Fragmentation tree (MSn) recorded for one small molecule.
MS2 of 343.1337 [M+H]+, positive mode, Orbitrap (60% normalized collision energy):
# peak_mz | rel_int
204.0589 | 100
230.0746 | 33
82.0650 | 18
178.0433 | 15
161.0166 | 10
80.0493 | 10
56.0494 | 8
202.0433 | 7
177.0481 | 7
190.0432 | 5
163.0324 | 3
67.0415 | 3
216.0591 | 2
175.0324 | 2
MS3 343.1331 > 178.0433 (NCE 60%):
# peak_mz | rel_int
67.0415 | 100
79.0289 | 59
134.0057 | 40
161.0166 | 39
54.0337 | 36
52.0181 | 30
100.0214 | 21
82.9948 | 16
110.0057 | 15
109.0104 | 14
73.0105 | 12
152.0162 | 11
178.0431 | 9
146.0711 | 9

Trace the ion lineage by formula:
C16H19N6OS+ -(C8H11N3O)-> C8H8N3S+
- Candidate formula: C16H18N6OS
- SMILES: Cc1nc(CN2CCN(c3ccc(-c4cccs4)nn3)CC2)no1
